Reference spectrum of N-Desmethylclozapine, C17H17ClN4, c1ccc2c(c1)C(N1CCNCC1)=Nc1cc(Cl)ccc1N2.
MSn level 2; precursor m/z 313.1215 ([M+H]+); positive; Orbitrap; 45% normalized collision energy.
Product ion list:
(44.050,3)[C2H6N+] (70.065,49)[C4H8N+] (71.060,3)[C3H7N2+] (192.068,46)[C13H8N2+] (227.037,52)[C13H8ClN2+] (229.053,2)[C13H10ClN2+] (244.064,14)[C13H11ClN3+] (253.053,14)[C15H10ClN2+] (270.079,100)[C15H13ClN3+] (296.095,14)[C17H15ClN3+] (313.122,12)[C17H18ClN4+]
